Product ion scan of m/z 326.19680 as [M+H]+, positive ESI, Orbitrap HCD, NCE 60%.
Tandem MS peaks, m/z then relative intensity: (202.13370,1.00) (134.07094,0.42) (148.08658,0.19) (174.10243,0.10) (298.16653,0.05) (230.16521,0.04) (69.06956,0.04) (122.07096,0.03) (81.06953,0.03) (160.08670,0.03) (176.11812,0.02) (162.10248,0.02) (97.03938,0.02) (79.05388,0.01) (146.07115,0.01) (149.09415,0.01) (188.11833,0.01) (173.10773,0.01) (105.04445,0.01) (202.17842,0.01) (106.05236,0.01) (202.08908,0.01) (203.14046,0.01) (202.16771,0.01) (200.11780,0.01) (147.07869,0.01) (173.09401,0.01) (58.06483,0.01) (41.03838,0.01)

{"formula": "C18H23N5O", "smiles": "c1cnc(OCC2CCN(c3cc(C4CCC4)ncn3)CC2)cn1"}
